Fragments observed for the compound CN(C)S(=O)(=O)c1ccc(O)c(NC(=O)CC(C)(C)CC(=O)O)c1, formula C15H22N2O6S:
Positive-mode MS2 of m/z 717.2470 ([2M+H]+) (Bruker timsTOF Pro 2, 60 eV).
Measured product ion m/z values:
- "296.060","1.00" (C13H14NO5S+)
- "248.092","0.19" (C13H14NO4+)
- "232.098","0.32" (C13H14NO3+)
- "204.103","0.10" (C12H14NO2+)
- "172.007","0.26" (C6H6NO3S+)
- "143.071","0.14" (C7H11O3+)
- "108.045","0.19" (C6H6NO+)
